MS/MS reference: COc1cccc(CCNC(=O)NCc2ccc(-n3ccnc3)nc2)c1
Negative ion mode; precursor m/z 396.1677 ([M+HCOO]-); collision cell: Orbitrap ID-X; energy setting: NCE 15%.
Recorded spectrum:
44.998 (100)
216.088 (27) C10H10N5O-
350.162 (18) C19H20N5O2-
396.168 (5)
